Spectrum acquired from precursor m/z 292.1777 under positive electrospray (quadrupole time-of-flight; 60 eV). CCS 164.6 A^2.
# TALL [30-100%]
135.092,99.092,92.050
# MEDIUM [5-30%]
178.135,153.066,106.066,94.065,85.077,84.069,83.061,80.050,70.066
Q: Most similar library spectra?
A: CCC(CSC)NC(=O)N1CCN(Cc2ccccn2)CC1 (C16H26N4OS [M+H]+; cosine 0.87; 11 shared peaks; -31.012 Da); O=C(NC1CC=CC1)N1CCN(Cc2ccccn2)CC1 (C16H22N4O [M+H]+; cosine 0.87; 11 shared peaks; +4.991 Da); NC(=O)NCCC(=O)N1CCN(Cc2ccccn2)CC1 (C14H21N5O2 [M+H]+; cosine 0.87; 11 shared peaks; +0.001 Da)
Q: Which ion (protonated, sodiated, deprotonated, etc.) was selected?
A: [M+H]+
Q: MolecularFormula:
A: C14H21N5O2
Q: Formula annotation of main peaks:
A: 135.092 C8H11N2+, 106.066 C7H8N+, 99.092 C5H11N2+, 94.065 C6H8N+, 92.050 C6H6N+, 84.069 C4H8N2+, 80.050 C5H6N+, 70.066 C4H8N+
Q: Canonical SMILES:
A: CNC(=O)NCC(=O)N1CCN(Cc2ccccn2)CC1
Q: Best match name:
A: 3-methyl-1-(2-oxo-2-{4-[(pyridin-2-yl)methyl]piperazin-1-yl}ethyl)urea
